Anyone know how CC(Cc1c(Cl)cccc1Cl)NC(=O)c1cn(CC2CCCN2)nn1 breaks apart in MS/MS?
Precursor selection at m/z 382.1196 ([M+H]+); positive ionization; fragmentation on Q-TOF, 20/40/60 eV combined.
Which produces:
Dominant (30-100%): 84.0817 [C5H10N+], 151.0874. Intermediate (5-30%): 123.0924, 158.9772 [C7H5Cl2+], 382.1208 [C17H22Cl2N5O+]. Minor (0-5%): 82.0660 [C5H8N+], 204.0352 [C9H12Cl2N+], 111.0924.
